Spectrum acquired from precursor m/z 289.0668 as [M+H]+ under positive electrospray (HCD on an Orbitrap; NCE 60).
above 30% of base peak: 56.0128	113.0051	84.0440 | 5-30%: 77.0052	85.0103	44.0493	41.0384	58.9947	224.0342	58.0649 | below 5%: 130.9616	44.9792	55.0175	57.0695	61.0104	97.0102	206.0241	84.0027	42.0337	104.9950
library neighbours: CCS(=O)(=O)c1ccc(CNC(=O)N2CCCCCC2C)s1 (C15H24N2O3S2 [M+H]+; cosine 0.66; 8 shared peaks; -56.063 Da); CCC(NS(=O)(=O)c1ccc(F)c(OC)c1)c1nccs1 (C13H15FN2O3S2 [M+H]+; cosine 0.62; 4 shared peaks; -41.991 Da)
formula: C11H16N2O3S2
smiles: CCS(=O)(=O)c1ccc(CNC(=O)N2CCC2)s1
